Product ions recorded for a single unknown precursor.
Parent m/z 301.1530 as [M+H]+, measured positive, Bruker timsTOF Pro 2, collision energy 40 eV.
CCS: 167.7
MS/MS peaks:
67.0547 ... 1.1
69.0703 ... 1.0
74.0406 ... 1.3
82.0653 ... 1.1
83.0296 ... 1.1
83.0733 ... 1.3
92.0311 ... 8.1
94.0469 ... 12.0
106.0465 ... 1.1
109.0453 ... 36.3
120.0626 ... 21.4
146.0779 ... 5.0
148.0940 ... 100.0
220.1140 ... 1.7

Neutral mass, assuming [M+H]+: 301.1530 - 1.0073 = 300.1457 Da.
Got 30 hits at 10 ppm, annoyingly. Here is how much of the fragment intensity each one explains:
C15H19F3N2O +2.6 ppm, 100%
C15H22F2N2S -4.8 ppm, 100%
C18H18F2N2 +6.4 ppm, 100%
C18H18F2N2 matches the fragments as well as C15H19F3N2O; still, the formula is C15H19F3N2O (+2.6 ppm, RDBE 6).
My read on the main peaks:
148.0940 C7H12F2N+, loss of C8H8FNO
146.0779 C7H10F2N+, loss of C8H10FNO
120.0626 C5H8F2N+, loss of C10H12FNO
109.0453 C7H6F+, loss of C8H14F2N2O; fluorobenzyl
94.0469 C3H6F2N+, loss of C12H14FNO
92.0311 C3H4F2N+, loss of C12H16FNO
Best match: O=C(Cc1cccc(F)c1)NC1CCN(CC(F)F)CC1 [C15H19F3N2O]
